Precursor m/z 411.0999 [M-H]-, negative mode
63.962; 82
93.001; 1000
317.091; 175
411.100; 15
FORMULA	C19H19F3N2O3S
SMILES	CCS(=O)(=O)N1CCCc2cc(NC(=O)c3ccccc3C(F)(F)F)ccc21
INSTRUMENT	Orbitrap ID-X
COLLISION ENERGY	NCE 20
